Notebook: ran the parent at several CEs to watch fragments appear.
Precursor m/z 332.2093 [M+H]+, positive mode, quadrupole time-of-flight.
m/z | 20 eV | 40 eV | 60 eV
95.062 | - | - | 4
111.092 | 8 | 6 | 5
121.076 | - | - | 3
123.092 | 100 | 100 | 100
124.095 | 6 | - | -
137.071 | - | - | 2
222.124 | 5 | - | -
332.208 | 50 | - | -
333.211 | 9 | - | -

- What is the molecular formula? C17H25N5O2
- SMILES: Cc1nn(C)c(C)c1CNC(=O)C1CCCOC1c1ccnn1C
- Best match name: (2R,3R)-2-(1-methyl-1H-pyrazol-5-yl)-N-[(1,3,5-trimethyl-1H-pyrazol-4-yl)methyl]oxane-3-carboxamide
